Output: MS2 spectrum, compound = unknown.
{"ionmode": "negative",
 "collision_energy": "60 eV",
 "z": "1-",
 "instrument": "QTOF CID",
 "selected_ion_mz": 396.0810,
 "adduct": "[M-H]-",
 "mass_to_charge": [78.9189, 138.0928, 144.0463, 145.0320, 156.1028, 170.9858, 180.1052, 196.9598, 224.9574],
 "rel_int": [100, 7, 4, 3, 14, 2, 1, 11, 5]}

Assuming [M-H]-, subtracting the adduct gives 396.0810 + 1.0073 = 397.0883 Da for the neutral.
The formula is C18H24BrNO4 (-1.5 ppm, RDBE 7).
Here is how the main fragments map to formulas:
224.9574 C9H6BrO2-, loss of C9H17NO2
156.1028 C8H14NO2-, loss of C10H9BrO2
138.0928 C8H12NO-, loss of C10H11BrO3
78.9189 Br-, loss of C18H23NO4; bromide
Which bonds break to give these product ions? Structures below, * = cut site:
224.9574 *Oc1ccc(Br)cc1CCC(*)=O
156.1028 *N1CCCC(CCC(=O)O)C1
Formula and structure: C18H24BrNO4; N1(C(=O)CCc2cc(Br)ccc2OC)CCCC(CCC(=O)O)C1
The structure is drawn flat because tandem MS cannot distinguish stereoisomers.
